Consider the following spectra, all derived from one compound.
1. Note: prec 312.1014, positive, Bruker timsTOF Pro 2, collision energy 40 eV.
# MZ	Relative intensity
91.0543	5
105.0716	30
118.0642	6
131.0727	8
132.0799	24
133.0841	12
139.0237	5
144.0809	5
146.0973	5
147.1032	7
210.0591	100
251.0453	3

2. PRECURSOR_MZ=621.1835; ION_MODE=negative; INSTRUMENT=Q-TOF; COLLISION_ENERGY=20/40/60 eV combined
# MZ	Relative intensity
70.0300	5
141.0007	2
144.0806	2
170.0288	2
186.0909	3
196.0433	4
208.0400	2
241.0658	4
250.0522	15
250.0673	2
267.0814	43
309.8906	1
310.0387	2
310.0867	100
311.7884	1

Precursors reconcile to 311.0941 from 312.1014 as [M+H]+, 311.0954 from 621.1835 as [2M-H]-.
formula	C13H17N3O4S
fragments	from the [M+H]+ precursor, 210.0591 C10H12NO2S+; 144.0809 C10H10N+; 132.0799 C9H10N+; 131.0727 C9H9N+; 118.0642 C8H8N+
smiles	NC(=O)NC(=O)CCN1CCS(=O)(=O)c2ccccc2C1
name	[3-(1,1-dioxo-2,3,4,5-tetrahydro-1lambda6,4-benzothiazepin-4-yl)propanoyl]urea
